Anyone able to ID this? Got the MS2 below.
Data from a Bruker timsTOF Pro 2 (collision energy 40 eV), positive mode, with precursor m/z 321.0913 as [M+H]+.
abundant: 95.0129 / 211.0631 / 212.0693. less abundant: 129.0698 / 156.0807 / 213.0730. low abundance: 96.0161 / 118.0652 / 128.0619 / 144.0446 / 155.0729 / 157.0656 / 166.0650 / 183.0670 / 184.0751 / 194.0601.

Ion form [M+H]+; neutral M computed as 321.0913 - 1.0073 = 320.0840.
How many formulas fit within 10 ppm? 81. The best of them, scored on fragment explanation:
C13H10F2N6O2 +2.2 ppm, 100%
C15H16N2O4S +3.0 ppm, 100%
C8H11ClF2N10 +4.8 ppm, 100%
Peak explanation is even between C15H16N2O4S and C13H10F2N6O2. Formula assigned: C15H16N2O4S (+3.0 ppm, RDBE 9).
Fragment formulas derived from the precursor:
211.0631 C13H9NO2+, loss of C2H8NO2S
184.0751 C12H10NO+, loss of C3H7NO3S
156.0807 C11H10N+, loss of C4H7NO4S
144.0446 C9H6NO+, loss of C6H11NO3S
95.0129 C5H3O2+, loss of C10H14N2O2S
Each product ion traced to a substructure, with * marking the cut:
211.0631 *c1ccc2c(c1)N(C(=O)c1ccco1)CC2
144.0446 *C(=O)N1CCc2ccc(*)cc21
95.0129 *C(=O)c1ccco1
Taken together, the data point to CCNS(=O)(=O)c1ccc2c(c1)N(C(=O)c1ccco1)CC2 (C15H16N2O4S).
